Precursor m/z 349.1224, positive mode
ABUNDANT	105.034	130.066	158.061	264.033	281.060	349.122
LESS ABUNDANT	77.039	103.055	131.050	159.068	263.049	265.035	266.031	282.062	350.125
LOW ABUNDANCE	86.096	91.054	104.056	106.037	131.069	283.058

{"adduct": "[M+H]+", "candidate_formulas": "C17H20N2O4S (+2.1 ppm), C20H19F3S (-2.4 ppm), C11H21N6O3PS (+5.1 ppm), C11H25O10P (-9.8 ppm); 93 CHNOPSFCl formulas within 10 ppm", "formula": "C17H20N2O4S", "fragments": "281.060 C12H13N2O4S+; 264.033 C12H10NO4S+; 263.049 C12H11N2O3S+; 158.061 C10H8NO+; 130.066 C9H8N+; 86.096 C5H12N+; 77.039 C6H5+", "smiles": "O=C(CS(=O)(=O)Cc1cc(-c2ccccc2)on1)NC1CCCC1", "instrument": "Bruker timsTOF Pro 2", "collision_energy": "stepped 20/40/60 eV", "ccs": "184.6"}
